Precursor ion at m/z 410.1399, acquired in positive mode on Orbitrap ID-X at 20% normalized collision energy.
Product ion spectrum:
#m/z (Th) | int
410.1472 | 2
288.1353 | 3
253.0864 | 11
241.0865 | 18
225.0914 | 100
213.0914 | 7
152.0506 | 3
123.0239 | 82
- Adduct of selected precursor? [M+H]+
- So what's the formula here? C23H20FNO5
- What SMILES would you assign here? COc1ccc2cc(OCC3(C(=O)O)CN(C(=O)c4ccc(F)cc4)C3)ccc2c1
